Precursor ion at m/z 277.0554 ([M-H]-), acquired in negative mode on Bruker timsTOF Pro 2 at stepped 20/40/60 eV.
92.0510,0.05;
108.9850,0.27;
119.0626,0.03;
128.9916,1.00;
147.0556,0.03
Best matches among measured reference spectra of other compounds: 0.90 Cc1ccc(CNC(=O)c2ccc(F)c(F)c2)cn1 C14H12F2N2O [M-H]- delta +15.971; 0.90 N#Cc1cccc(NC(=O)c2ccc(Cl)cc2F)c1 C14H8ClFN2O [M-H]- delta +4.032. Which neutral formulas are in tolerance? C6H14Cl2F2N6 (+0.6 ppm), C14H12ClFN2O (+1.6 ppm), C12H8F2N4O2 (+4.1 ppm), C11H12F2O6 (+8.9 ppm); 44 CHNOPSFCl formulas within 10 ppm. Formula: C14H12ClFN2O. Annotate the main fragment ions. 128.9916 C6H3ClF-, 108.9850 C6H2Cl-, 92.0510 C6H6N-. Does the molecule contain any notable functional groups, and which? amide, benzene ring, pyridine, aryl fluoride, aryl chloride. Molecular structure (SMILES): Cc1ccc(CNC(=O)c2ccc(Cl)cc2F)cn1.
